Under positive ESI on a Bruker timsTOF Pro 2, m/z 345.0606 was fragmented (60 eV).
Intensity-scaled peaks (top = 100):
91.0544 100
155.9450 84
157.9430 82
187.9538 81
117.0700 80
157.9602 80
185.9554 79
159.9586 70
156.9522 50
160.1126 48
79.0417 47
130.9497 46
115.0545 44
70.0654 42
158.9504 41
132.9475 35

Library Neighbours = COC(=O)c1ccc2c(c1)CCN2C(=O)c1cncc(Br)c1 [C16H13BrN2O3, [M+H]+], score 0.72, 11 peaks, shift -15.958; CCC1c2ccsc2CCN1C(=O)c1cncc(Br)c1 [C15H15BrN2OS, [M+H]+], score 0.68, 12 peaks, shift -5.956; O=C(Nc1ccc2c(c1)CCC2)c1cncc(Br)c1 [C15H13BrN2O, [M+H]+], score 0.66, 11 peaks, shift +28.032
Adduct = [M+H]+
Formula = C17H17BrN2O
Fragments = 185.9554 C6H5BrNO+; 160.1126 C11H14N+; 157.9602 C5H5BrN+; 156.9522 C5H4BrN+; 155.9450 C5H3BrN+; 117.0700 C9H9+; 91.0544 C7H7+; 79.0417 C5H5N+
Groups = amide, benzene ring, pyridine, pyrrolidine, aryl bromide
Smiles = O=C(c1cncc(Br)c1)N1CCCC1Cc1ccccc1
Name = 3-(2-benzylpyrrolidine-1-carbonyl)-5-bromopyridine
